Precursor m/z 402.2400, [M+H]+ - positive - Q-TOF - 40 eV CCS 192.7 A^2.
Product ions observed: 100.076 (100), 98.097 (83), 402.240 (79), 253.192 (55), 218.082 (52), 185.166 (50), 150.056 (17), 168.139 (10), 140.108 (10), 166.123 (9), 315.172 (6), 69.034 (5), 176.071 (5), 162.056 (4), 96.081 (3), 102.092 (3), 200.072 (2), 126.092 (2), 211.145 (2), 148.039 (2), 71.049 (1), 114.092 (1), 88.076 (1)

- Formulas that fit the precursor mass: C23H27N7 (-0.2 ppm), C15H31N9O2S (+1.4 ppm), C22H37ClFNS (+2.0 ppm), C22H31N3O4 (+3.2 ppm), C22H32ClN5 (-4.7 ppm); 59 CHNOPSFCl formulas within 10 ppm
- Chemical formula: C22H31N3O4
- Class-specific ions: 100.076 = methylene-morpholinium
- Resolved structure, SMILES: COc1cc(C#N)ccc1OCCCC(=O)N1CCCC(CN2CCOCC2)C1
